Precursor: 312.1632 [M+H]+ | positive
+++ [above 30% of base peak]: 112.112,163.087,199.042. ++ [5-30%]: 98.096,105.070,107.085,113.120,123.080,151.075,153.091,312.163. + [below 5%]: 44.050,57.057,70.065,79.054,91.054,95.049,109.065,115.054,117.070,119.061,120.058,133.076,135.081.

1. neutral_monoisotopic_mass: 311.1555
2. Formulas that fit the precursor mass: C9H25N7OS2 (-0.9 ppm), C16H25NO3S (+1.3 ppm), C11H20F3N5O2 (-3.2 ppm), C10H26N5O2PS (+4.6 ppm); 13 CHNOPSFCl formulas within 5 ppm
3. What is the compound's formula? C16H25NO3S
4. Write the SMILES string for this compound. COc1c(C)cc(S(=O)(=O)N2CC(C)CC(C)C2)cc1C
5. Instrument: Orbitrap ID-X
6. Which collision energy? NCE 30
